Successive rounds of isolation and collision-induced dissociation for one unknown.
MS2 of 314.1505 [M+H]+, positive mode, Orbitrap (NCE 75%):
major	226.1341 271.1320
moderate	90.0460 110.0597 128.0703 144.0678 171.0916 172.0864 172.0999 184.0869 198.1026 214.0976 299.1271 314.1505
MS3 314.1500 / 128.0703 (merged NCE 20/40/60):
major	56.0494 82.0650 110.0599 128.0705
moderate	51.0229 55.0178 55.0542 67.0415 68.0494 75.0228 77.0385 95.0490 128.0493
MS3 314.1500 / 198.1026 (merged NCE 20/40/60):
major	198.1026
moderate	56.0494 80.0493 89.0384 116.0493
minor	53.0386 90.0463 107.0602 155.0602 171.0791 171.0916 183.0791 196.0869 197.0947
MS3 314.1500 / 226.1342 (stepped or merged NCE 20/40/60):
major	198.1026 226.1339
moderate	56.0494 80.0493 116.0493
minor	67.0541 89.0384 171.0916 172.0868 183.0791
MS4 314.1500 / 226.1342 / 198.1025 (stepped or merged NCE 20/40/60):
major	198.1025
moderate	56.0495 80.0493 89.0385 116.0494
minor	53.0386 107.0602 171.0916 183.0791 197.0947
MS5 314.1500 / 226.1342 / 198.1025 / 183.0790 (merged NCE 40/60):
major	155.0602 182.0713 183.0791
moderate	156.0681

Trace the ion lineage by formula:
C17H20N3O3+, minus C11H10N2O gives C6H10NO2+
C17H20N3O3+, minus C5H8O3 gives C12H12N3+
C17H20N3O3+, minus C3H4O3 gives C14H16N3+, minus C2H4 gives C12H12N3+, minus CH3 gives C11H9N3+
1. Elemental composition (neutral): C17H19N3O3
2. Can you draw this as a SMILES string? COc1ccc(-c2cc(N3CCCC(C(=O)O)C3)ncn2)cc1
